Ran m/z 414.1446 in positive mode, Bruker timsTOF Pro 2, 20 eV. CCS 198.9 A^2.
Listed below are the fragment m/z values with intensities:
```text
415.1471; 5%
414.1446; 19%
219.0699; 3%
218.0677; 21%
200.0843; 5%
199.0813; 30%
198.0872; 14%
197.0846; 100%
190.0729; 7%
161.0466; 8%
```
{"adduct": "[M+H]+", "formula": "C19H20ClN7O2", "smiles": "c12ncc(C(=O)NCC(=O)N3CCN(c4ccc(Cl)cc4)CC3)cc1nnn2C"}
